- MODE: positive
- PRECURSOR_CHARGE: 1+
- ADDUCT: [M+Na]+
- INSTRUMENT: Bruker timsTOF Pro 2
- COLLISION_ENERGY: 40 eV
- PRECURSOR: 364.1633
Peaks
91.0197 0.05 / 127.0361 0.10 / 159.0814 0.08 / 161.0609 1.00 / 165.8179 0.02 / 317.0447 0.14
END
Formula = C19H23N3O3
Smiles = COc1ccc2c(c1)OCCN(C(=O)c1ccnn1C1CCCC1)C2
